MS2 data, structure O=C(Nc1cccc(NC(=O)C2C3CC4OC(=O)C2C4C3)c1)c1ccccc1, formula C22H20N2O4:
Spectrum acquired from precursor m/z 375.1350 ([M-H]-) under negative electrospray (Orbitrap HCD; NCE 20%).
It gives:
Product m/z | Intensity
----- | -----
375.1336 | 100
309.0870 | 10
211.0867 | 7
265.0971 | 4
163.0392 | 2
